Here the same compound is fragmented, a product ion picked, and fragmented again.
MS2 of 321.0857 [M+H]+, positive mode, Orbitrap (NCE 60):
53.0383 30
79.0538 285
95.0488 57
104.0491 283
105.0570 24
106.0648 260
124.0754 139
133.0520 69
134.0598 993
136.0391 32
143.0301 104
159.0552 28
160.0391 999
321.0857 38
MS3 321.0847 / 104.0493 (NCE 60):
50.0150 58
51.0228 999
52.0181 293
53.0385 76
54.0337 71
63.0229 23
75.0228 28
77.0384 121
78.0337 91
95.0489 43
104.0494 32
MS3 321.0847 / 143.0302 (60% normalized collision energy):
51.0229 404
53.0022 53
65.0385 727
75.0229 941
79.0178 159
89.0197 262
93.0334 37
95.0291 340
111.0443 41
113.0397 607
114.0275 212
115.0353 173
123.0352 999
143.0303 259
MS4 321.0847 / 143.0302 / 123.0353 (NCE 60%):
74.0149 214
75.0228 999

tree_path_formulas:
C16H12F3N2O2+, minus C9H6F3NO2 gives C7H6N+
1. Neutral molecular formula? C16H11F3N2O2
2. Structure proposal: Cc1ccc2oc(C(=O)Nc3ccc(C(F)(F)F)cc3)cc2n1
